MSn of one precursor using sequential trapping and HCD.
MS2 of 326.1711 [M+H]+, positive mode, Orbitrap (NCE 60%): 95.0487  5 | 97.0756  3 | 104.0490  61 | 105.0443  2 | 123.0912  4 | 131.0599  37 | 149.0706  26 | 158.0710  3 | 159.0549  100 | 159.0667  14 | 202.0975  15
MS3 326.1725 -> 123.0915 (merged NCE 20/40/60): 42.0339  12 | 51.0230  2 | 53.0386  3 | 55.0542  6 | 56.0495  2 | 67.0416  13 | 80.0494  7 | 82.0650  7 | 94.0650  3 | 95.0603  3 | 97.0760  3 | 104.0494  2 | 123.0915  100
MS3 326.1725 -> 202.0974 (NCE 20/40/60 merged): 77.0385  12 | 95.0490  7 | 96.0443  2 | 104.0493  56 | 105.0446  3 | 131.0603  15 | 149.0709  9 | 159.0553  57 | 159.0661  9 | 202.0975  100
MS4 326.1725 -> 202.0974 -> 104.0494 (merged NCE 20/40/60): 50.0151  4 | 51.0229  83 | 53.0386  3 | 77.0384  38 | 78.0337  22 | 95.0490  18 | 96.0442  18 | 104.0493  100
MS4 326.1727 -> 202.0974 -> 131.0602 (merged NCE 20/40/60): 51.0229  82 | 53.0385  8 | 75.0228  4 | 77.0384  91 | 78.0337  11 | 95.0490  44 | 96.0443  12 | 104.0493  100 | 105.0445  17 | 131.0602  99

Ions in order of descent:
C16H20N7O+ -(C9H9N5O)-> C7H11N2+
formula: C16H19N7O
name: EiM08-40251
smiles: Cc1cc(C)n(CCNC(=O)c2ccc(C)c(-n3cnnn3)c2)n1
